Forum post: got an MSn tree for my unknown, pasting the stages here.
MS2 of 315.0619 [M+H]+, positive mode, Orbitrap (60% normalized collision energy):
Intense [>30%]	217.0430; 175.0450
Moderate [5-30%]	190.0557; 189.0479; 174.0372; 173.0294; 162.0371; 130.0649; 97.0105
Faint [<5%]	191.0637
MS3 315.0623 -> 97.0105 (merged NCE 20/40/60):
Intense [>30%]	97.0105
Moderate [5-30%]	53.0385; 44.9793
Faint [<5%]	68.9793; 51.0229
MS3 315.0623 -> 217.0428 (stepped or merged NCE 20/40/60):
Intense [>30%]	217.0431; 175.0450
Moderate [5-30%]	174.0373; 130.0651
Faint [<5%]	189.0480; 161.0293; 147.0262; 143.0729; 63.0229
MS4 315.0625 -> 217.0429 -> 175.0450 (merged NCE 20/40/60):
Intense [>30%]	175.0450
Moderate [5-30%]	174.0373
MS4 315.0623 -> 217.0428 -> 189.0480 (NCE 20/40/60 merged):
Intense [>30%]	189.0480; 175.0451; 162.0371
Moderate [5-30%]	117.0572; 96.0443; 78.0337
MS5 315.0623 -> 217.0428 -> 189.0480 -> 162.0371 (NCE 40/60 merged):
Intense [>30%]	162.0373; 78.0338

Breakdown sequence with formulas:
C16H15N2OS2+ -(C11H10N2OS)-> C5H5S+
C16H15N2OS2+ -(C5H6S)-> C11H9N2OS+ -(CNO)-> C10H9NS+
C16H15N2OS2+ -(C5H6S)-> C11H9N2OS+ -(CO)-> C10H9N2S+ -(CHN)-> C9H8NS+
Formula	C16H14N2OS2
Smiles	O=C(Cc1ccsc1)NCc1ccnc(-c2cccs2)c1
